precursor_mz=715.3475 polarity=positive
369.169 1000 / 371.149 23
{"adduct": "[2M+Na]+", "formula": "C21H22N4O", "precursor_ion": "C42H44N8NaO2+", "rdbe": "13", "instrument": "Bruker timsTOF Pro 2", "collision_energy": "40 eV", "ccs": "268.3"}
